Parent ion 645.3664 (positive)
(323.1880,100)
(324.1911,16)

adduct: [2M+H]+
formula: C19H22N4O
instrument: Bruker timsTOF Pro 2
collision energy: 20 eV
ccs: 245.5
